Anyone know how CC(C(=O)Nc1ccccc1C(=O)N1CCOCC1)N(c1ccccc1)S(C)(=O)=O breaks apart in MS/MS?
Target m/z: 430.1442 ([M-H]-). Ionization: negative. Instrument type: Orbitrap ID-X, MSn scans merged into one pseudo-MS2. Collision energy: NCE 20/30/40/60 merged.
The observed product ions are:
5-30%: 41.0031 [C2HO-] / 60.9752 [CHOS-] / 78.9854 [CH3O2S-] / 170.0278 [C7H8NO2S-] / 352.1666 [C20H22N3O3-]
30-100%: 92.0505 [C6H6N-] / 136.0401 / 224.0386 [C10H10NO3S-]
